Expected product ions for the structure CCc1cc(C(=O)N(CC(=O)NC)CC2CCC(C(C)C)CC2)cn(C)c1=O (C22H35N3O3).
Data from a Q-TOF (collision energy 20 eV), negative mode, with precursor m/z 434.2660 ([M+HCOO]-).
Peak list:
251.1775/46 C14H23N2O2-,331.2403/78 C20H31N2O2-,388.2624/100 C22H34N3O3-,434.2656/4
Ion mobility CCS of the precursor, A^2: 214.8
